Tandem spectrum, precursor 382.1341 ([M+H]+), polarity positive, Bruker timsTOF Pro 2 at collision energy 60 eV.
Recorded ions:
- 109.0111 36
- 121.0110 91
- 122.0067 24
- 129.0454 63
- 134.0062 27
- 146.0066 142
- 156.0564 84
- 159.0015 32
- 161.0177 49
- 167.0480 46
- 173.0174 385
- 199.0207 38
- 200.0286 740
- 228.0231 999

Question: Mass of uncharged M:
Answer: 381.1259
Question: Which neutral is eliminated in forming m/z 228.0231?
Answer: C8H14N2O
Question: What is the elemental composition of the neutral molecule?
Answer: C19H19N5O2S
Question: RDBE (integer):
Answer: 13
Question: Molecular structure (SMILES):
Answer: O=C(c1cnn2c(-c3cccs3)ccnc12)N1CCN(C(=O)C2CC2)CC1
